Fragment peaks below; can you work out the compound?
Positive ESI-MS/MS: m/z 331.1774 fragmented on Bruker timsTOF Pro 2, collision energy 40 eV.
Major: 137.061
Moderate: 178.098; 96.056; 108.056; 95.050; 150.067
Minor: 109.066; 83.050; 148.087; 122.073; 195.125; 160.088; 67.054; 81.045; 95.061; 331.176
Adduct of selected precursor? [M+H]+
Computed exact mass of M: 330.1692
What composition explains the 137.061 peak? C8H9O2+
Proposed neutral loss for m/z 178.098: C8H11NO2
What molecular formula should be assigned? C17H22N4O3
Elucidated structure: Cc1oc(C)c(C(=O)NC2CCOCC2Nc2ccncn2)c1C
